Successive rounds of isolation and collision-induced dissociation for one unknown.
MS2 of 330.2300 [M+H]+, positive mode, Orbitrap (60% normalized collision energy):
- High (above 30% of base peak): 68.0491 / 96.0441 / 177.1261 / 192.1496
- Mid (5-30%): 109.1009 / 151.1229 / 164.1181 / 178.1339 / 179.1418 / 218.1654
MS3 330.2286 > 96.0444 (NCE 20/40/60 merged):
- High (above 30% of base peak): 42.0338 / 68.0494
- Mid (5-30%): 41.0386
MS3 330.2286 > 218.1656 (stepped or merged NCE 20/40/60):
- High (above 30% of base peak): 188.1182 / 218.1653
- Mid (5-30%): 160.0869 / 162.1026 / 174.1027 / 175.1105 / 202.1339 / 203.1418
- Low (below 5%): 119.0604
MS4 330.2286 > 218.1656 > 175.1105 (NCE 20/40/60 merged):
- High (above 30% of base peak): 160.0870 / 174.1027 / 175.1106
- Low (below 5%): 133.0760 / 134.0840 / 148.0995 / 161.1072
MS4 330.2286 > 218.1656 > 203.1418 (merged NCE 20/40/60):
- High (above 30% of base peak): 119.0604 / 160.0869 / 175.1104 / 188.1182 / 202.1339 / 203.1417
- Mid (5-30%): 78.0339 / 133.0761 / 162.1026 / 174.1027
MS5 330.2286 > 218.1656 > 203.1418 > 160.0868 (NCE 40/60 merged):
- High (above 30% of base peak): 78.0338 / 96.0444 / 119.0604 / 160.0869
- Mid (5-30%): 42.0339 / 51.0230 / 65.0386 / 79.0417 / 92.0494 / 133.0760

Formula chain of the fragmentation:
C18H28N5O+ -(C13H22N4)-> C5H6NO+
C18H28N5O+ -(C5H8N2O)-> C13H20N3+ -(C3H7)-> C10H13N3+
C18H28N5O+ -(C5H8N2O)-> C13H20N3+ -(CH3)-> C12H17N3+ -(C3H7)-> C9H10N3+
- Formula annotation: C18H27N5O
- Propose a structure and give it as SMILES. Cc1nc(N2CCN(Cc3coc(C)n3)CC2)cc(C(C)(C)C)n1
